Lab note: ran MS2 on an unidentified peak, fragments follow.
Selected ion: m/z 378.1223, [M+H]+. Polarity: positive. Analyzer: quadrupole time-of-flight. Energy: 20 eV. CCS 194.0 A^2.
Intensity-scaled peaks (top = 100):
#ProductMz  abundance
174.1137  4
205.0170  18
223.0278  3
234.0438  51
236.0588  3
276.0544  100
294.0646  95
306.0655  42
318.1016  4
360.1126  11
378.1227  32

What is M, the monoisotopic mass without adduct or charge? 377.1142. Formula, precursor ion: C18H21ClN3O4+. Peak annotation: 360.1126 C18H19ClN3O3+; 318.1016 C16H17ClN3O2+; 306.0655 C14H13ClN3O3+; 294.0646 C13H13ClN3O3+; 276.0544 C13H11ClN3O2+; 234.0438 C11H9ClN3O+; 205.0170 C10H6ClN2O+; 174.1137 C8H16NO3+. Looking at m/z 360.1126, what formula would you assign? C18H19ClN3O3+. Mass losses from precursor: H2O (water) to 360.1126; C2H4O2 (acetic acid) to 318.1016. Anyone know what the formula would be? C18H20ClN3O4. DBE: 10. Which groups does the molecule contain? carboxylic acid; amide; benzene ring; pyrazole; aryl chloride. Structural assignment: O=C(O)CCN(C(=O)c1cc(-c2ccc(Cl)cc2)n[nH]1)C1CCOCC1. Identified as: 3-{1-[3-(4-chlorophenyl)-1H-pyrazol-5-yl]-N-(oxan-4-yl)formamido}propanoic acid.
